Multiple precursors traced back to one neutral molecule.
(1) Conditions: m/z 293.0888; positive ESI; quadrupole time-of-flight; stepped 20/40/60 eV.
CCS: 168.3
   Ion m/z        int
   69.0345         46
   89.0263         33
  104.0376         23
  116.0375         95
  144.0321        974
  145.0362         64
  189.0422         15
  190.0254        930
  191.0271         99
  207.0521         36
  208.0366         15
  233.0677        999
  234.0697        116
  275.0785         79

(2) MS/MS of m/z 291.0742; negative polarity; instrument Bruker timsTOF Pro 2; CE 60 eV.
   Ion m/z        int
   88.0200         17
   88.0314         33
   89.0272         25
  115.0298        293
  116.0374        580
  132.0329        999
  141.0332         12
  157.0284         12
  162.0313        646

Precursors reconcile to 292.0815 from 293.0888 as [M+H]+, 292.0815 from 291.0742 as [M-H]-.
Question: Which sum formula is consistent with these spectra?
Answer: C12H12N4O5
Question: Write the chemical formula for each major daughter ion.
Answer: from the [M+H]+ precursor, 275.0785 C12H11N4O4+; 233.0677 C10H9N4O3+; 190.0254 C8H4N3O3+; 144.0321 C8H4N2O+; 116.0375 C7H4N2+
Question: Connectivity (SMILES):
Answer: CC(CC(=O)O)NC(=O)c1n[nH]c2ccc([N+](=O)[O-])cc12
